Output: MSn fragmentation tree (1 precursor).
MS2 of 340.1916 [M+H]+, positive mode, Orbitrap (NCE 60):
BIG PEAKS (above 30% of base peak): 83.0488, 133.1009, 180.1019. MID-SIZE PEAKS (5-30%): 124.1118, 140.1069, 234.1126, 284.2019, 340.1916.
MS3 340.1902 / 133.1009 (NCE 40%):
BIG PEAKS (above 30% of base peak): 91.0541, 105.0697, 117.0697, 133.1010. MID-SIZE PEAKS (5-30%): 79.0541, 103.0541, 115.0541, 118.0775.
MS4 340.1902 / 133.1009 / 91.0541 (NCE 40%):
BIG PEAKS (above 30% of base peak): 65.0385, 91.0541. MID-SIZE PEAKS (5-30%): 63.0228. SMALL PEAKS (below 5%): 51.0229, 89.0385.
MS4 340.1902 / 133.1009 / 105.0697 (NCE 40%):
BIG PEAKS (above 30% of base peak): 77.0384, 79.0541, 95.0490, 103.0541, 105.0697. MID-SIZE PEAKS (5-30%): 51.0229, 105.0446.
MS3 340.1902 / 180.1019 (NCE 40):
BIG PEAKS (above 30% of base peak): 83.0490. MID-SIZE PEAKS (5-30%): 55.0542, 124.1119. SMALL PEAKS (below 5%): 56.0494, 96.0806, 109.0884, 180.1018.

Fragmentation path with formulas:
C21H26NO3+, minus C11H12O gives C10H14NO2+
Question: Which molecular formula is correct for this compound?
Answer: C21H25NO3
Question: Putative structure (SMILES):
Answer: Cc1cc(C)c(-c2c(O)c3c(n(C)c2=O)CC(C)(C)CC3=O)c(C)c1
Question: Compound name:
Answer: 4-hydroxy-1,7,7-trimethyl-3-(2,4,6-trimethylphenyl)-6,8-dihydroquinoline-2,5-dione
